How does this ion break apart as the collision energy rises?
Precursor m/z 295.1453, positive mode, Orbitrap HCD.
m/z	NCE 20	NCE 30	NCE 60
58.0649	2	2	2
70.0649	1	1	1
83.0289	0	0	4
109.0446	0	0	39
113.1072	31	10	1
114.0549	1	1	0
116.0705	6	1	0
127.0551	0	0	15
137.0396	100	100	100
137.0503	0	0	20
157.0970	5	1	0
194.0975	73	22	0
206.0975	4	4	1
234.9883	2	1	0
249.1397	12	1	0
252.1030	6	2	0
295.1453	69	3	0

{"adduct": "[M+H]+", "fragments": "249.1397 C14H18FN2O+; 194.0975 C11H13FNO+; 137.0396 C8H6FO+; 113.1072 C6H13N2+; 109.0446 C7H6F+", "formula": "C15H19FN2O3", "name": "2-[4-(4-fluoro-3-methylbenzoyl)-1,4-diazepan-1-yl]acetic acid", "smiles": "Cc1cc(C(=O)N2CCCN(CC(=O)O)CC2)ccc1F"}
